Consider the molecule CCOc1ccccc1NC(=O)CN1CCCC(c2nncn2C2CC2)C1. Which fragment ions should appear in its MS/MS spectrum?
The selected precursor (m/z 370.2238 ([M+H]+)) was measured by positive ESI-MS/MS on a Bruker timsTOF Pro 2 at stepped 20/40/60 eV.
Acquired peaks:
205.145	100	C11H17N4+
370.224	54	C20H28N5O2+
162.103	53	C9H12N3+
136.087	44	C7H10N3+
96.081	10	C6H10N+
150.092	5	C9H12NO+
164.108	4
122.066	3
120.051	2
